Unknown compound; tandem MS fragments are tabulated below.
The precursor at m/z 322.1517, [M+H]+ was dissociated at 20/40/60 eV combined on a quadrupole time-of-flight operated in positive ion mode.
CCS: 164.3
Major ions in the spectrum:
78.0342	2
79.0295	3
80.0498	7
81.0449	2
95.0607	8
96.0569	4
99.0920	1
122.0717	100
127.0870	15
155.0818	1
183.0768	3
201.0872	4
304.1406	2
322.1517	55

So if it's [M+H]+, the molecule itself is 322.1517 - 1.0073 = 321.1444 Da.
Entry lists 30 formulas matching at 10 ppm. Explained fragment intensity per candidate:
C11H20FN5O5 -1.3 ppm, 100%
C14H19N5O4 +2.2 ppm, 100%
C12H24N3O5P -2.9 ppm, 100%
C9H20ClN9O2 +4.9 ppm, 100%
Coverage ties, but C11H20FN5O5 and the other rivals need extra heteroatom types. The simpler C14H19N5O4 is right (+2.2 ppm; RDBE 8).
Fragments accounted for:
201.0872 C8H13N2O4+, loss of C6H7N3
127.0870 C6H11N2O+, loss of C8H9N3O3
122.0717 C6H8N3+, loss of C8H12N2O4
96.0569 C4H6N3+, loss of C10H14N2O4
95.0607 C5H7N2+, loss of C9H13N3O4
80.0498 C5H6N+, loss of C9H14N4O4
79.0295 C4H3N2+, loss of C10H17N3O4
These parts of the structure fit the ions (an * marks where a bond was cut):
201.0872 *OC(=O)CN1CCN(CC)C(=O)C1=O
122.0717 *CCNc1ncccn1
96.0569 *Nc1ncccn1
79.0295 *c1ncccn1
Name: 2-[(pyrimidin-2-yl)amino]ethyl 2-(4-ethyl-2,3-dioxopiperazin-1-yl)acetate; Formula: C14H19N5O4; SMILES: CCN1CCN(CC(=O)OCCNc2ncccn2)C(=O)C1=O
